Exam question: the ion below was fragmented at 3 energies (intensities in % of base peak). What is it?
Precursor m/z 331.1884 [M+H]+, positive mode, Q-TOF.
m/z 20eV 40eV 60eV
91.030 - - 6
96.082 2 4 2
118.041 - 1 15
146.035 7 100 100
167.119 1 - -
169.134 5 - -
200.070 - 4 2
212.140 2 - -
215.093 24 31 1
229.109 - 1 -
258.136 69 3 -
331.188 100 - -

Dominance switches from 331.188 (C16H23N6O2+) to 146.035 (C7H4N3O+) across the collision energy range.
Q: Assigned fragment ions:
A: 258.136 C13H16N5O+, 215.093 C11H11N4O+, 146.035 C7H4N3O+, 118.041 C6H4N3+
Q: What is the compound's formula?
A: C16H22N6O2
Q: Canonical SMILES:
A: CN(C)C(=O)CN1CCC(NC(=O)c2cnn3ccncc23)CC1
